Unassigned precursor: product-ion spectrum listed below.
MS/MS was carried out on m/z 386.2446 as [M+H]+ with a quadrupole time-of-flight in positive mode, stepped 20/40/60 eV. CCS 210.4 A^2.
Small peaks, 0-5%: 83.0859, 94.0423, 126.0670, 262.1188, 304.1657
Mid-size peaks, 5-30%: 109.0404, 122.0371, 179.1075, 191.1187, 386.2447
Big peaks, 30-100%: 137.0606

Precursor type [M+H]+; M(neutral) = 386.2446 - 1.0073 = 385.2373 Da.
Entry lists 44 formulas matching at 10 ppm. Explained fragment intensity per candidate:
C22H31N3O3 +2.0 ppm, 100%
C20H36NO4P -2.3 ppm, 100%
C21H36ClNO3 -2.7 ppm, 100%
C17H32ClN7O +4.2 ppm, 100%
Coverage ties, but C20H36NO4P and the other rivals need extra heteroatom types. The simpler C22H31N3O3 is right (+2.0 ppm; RDBE 9).
Interpretation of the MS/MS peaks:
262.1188 C13H16N3O3+, loss of C9H16
191.1187 C11H15N2O+, loss of C11H17NO2
179.1075 C11H15O2+, loss of C11H17N3O
137.0606 C8H9O2+, loss of C14H23N3O
122.0371 C5H4N3O+, loss of C17H28O2
109.0404 C5H5N2O+, loss of C17H27NO2
94.0423 C4H4N3+, loss of C18H28O3
Annotated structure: 1-cyclohexyl-N-{[3-methoxy-4-(propan-2-yloxy)phenyl]methyl}-5-methyl-1H-pyrazole-4-carboxamide (C22H31N3O3), COc1cc(CNC(=O)c2cnn(C3CCCCC3)c2C)ccc1OC(C)C
